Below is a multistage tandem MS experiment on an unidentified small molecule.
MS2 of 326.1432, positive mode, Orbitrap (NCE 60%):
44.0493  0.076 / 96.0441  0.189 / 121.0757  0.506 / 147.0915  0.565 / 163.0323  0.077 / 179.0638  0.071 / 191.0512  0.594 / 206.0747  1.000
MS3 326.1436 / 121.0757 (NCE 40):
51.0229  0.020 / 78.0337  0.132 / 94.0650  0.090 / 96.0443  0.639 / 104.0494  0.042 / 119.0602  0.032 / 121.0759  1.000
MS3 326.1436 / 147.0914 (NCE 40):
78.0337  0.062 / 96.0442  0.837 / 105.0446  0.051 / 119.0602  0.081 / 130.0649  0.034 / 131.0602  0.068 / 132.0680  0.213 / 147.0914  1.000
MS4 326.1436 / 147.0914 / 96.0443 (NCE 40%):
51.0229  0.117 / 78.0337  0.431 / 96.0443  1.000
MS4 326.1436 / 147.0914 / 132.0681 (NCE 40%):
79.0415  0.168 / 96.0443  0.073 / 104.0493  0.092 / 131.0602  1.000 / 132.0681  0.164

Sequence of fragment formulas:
C17H20N5S+, minus C10H11N3S gives C7H9N2+
C17H20N5S+, minus C8H9N3S gives C9H11N2+, minus CH3 gives C8H8N2+
adduct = [M+H]+
formula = C17H19N5S
name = 6-Ethyl-4-(4-(pyridin-2-yl)piperazin-1-yl)thieno[2,3-d]pyrimidine
smiles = CCc1cc2c(N3CCN(c4ccccn4)CC3)ncnc2s1
